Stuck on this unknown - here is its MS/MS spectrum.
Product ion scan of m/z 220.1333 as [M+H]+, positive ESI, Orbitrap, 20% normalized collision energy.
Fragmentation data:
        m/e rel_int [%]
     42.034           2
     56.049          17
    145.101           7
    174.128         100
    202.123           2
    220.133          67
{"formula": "C13H17NO2", "smiles": "Cc1ccc(C2(C(=O)O)CCNCC2)cc1", "name": "4-(4-methylphenyl)piperidine-4-carboxylic acid"}
